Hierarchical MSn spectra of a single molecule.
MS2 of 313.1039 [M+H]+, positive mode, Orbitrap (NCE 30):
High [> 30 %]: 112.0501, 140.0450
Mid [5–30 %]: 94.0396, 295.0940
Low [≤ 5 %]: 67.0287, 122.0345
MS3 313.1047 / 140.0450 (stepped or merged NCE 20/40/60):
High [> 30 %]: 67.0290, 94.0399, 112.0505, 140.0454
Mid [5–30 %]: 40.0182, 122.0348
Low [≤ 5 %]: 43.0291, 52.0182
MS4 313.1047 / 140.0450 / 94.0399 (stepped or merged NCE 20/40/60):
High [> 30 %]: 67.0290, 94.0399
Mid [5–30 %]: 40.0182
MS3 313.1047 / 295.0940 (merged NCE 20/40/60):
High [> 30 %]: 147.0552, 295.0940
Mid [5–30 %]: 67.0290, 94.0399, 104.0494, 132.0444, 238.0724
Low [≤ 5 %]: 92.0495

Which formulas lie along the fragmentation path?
C14H13N6O3+, minus H2O gives C14H11N6O2+
Formula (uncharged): C14H12N6O3. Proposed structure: Nc1nccnc1C(=O)Nc1cccc(N2C(=O)CNC2=O)c1.
